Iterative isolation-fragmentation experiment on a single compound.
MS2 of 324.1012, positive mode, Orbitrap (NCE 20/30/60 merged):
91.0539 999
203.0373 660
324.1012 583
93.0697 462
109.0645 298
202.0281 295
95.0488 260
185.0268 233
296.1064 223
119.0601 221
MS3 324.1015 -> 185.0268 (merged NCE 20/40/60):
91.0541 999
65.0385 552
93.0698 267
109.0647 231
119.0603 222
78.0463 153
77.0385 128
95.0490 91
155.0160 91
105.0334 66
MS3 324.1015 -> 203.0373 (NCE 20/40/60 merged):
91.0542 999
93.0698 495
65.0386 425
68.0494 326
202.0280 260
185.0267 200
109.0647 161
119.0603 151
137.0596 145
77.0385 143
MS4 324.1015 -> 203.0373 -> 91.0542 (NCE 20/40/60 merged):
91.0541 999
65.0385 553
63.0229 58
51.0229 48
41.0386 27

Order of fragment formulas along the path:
C14H18N3O4S+ -(C6H9N3O)-> C8H9O3S+
Q: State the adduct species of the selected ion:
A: [M+H]+
Q: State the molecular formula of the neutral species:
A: C14H17N3O4S
Q: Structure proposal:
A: C1CN(S(=O)(=O)c2cc(C)ccc2OC)CC1c1ncon1
